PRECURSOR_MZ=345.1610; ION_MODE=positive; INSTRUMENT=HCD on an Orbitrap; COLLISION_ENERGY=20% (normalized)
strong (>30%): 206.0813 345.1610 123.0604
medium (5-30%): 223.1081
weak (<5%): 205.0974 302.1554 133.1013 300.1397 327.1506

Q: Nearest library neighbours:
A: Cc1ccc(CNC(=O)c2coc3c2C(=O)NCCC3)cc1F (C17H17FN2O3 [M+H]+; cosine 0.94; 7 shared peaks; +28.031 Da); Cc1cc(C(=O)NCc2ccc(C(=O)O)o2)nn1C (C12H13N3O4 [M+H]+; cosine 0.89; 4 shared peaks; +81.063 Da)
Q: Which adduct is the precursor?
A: [M+H]+
Q: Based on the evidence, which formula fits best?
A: C19H21FN2O3
Q: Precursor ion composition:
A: C19H22FN2O3+
Q: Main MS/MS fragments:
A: 223.1081 C11H15N2O3+; 206.0813 C11H12NO3+; 205.0974 C11H13N2O2+; 123.0604 C8H8F+
Q: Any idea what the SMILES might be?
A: Cc1ccc(CNC(=O)c2coc3c2C(=O)NCC(C)(C)C3)cc1F
